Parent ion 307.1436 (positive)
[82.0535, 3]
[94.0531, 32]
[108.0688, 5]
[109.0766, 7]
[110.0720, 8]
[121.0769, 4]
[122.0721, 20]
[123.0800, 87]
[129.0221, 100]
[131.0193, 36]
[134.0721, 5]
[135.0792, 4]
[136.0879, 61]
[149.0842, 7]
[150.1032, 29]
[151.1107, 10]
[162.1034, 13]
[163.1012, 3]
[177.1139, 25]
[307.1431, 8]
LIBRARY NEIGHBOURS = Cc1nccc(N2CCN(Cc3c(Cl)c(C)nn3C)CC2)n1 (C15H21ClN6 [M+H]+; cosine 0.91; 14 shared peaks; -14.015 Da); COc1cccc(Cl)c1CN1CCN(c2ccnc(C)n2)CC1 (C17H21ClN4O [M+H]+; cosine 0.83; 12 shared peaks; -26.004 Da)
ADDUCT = [M+H]+
FORMULA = C14H19ClN6
PRECURSOR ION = C14H20ClN6+
FRAGMENTS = 177.1139 C9H13N4+; 162.1034 C9H12N3+; 151.1107 C8H13N3+; 150.1032 C8H12N3+; 129.0221 C5H6ClN2+; 123.0800 C6H9N3+; 122.0721 C6H8N3+; 94.0531 C5H6N2+
SMILES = Cc1nccc(N2CCN(Cc3c(Cl)cnn3C)CC2)n1
NAME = 4-{4-[(4-chloro-1-methyl-1H-pyrazol-5-yl)methyl]piperazin-1-yl}-2-methylpyrimidine
INSTRUMENT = Bruker timsTOF Pro 2
COLLISION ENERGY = 40 eV
CCS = 176.9
